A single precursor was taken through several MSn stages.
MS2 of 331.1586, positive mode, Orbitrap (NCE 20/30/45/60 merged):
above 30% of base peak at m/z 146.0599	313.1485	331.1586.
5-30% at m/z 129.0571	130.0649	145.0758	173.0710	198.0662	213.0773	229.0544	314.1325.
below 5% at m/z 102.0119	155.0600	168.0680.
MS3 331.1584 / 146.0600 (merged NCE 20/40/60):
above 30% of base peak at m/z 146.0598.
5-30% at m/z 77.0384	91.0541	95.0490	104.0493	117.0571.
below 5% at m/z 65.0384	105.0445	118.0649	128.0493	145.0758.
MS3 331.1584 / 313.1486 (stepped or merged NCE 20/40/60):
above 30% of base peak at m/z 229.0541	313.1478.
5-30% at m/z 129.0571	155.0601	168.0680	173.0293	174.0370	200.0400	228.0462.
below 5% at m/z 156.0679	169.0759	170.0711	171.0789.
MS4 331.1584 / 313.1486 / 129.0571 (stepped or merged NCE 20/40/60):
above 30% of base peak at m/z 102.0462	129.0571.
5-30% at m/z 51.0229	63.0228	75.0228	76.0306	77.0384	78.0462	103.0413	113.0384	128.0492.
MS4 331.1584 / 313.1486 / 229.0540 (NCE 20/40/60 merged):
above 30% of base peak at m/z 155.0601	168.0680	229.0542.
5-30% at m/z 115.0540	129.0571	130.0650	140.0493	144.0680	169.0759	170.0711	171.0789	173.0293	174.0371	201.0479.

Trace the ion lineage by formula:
C17H23N4OS+, minus H2O gives C17H21N4S+, minus C6H12 gives C11H9N4S+
Q: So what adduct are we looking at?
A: [M+H]+
Q: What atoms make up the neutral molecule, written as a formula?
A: C17H22N4OS
Q: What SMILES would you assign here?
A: CCCCCCSc1nnc2c(n1)OC(C)Nc1ccccc1-2
Q: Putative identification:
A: 3-(hexylsulfanyl)-6-methyl-6,7-dihydro[1,2,4]triazino[5,6-d][3,1]benzoxazepine
